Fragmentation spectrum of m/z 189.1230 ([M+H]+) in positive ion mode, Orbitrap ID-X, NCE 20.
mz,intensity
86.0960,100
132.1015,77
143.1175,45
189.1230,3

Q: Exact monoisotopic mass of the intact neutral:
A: 188.1161
Q: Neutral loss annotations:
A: CH2O2 (formic acid (or H2O + CO)) to 143.1175
Q: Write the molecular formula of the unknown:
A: C8H16N2O3
Q: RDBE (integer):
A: 2
Q: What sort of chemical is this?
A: Organic acids and derivatives > Carboxylic acids and derivatives
Q: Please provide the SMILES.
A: O=C(CN)NC(CC(C)C)C(=O)O
Q: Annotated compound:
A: Glycyl-L-leucine
